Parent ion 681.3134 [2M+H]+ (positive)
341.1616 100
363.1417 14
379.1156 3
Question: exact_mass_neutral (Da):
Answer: 340.1535
Question: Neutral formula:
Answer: C18H20N4O3
Question: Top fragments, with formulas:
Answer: 341.1616 C18H21N4O3+
Question: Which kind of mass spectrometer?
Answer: Bruker timsTOF Pro 2
Question: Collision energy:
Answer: 20 eV
Question: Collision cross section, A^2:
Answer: 250.9
